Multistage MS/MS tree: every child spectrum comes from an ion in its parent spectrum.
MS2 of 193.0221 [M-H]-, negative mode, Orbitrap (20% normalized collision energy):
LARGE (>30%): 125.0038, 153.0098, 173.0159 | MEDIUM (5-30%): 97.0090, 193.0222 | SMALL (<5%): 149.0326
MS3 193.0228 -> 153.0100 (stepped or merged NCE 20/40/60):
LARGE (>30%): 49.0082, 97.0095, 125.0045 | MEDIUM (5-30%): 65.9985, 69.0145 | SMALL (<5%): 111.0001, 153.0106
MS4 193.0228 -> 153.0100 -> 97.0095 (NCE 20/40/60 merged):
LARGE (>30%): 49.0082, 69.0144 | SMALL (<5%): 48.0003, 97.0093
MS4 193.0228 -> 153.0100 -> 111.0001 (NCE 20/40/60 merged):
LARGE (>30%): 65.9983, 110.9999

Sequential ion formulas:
C6H4F3N2O2- -(F2H2)-> C6H2FN2O2- -(CN2O)-> C5H2FO-
C6H4F3N2O2- -(F2H2)-> C6H2FN2O2- -(C2H2O)-> C4FN2O-
- What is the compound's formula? C6H5F3N2O2
- Structure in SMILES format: Cc1[nH]nc(C(F)(F)F)c1C(=O)O
